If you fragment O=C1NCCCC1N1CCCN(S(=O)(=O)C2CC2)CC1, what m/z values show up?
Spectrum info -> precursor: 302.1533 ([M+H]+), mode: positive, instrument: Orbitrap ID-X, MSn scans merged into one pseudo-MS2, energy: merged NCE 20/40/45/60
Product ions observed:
SMALL [below 5%]: 69.0572,82.0650,152.1307,44.0495,85.0759,84.0807,155.1177
MEDIUM [5-30%]: 99.0916,62.0183,68.0494,58.0651
LARGE [above 30% of base peak]: 302.1533,205.1005,70.0650,257.1318
